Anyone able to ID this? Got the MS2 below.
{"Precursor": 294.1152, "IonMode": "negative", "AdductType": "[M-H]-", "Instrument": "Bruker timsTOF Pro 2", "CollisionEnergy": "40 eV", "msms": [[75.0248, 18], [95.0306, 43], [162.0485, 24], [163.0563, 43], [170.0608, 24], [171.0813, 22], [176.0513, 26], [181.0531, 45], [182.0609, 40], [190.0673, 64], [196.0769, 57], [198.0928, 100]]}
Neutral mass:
295.1220
PRECURSOR_FORMULA:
C15H17FNO4-
Composition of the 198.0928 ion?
C13H12NO-
Which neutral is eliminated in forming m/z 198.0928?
C2H5FO3
Q: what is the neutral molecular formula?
C15H18FNO4
Degrees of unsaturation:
7
Elucidated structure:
COC(C)(C(=O)N1CCCC1C(=O)O)c1ccccc1F
